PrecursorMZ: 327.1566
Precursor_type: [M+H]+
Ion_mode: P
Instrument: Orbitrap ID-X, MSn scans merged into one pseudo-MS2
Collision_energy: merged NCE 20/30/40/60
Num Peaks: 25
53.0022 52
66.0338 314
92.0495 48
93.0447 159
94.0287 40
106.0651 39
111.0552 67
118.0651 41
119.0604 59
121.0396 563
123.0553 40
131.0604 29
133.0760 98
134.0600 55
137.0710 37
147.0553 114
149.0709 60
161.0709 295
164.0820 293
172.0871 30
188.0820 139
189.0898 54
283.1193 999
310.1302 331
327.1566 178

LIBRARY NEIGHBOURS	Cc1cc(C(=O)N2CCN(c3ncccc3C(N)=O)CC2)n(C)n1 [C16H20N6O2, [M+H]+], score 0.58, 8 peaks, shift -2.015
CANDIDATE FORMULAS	C8H20ClFN10O (-0.3 ppm), C16H18N6O2 (+0.6 ppm), C14H27ClO6 (-0.9 ppm), C15H28ClFO2S (+3.3 ppm), C15H31ClOS2 (-3.6 ppm); 25 CHNOPSFCl formulas within 5 ppm
FORMULA	C16H18N6O2
FRAGMENTS	310.1302 C16H16N5O2+; 188.0820 C10H10N3O+; 164.0820 C8H10N3O+; 161.0709 C9H9N2O+; 147.0553 C8H7N2O+; 121.0396 C6H5N2O+; 93.0447 C5H5N2+; 66.0338 C4H4N+
SMILES	Cc1ncncc1C(=O)N1CCN(c2ncccc2C(N)=O)CC1
